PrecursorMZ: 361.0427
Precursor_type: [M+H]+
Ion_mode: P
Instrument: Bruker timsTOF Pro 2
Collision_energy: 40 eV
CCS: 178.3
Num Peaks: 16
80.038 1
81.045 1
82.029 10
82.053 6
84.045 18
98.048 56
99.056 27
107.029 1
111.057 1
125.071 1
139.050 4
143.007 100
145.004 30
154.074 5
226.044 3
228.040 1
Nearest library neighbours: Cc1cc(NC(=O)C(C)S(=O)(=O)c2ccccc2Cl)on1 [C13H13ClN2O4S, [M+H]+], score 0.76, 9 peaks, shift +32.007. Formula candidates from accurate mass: C10H15F2N2O6PS (-0.6 ppm), C14H14ClFN2O4S (+2.1 ppm), C10H18ClF4O3PS (+4.3 ppm), C8H16ClF3N2O6S (-4.3 ppm), C10H12F3N2O7P (+5.6 ppm); 168 CHNOPSFCl formulas within 10 ppm. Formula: C14H14ClFN2O4S. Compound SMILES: Cc1cc(NC(=O)C(C)S(=O)(=O)Cc2c(F)cccc2Cl)on1.
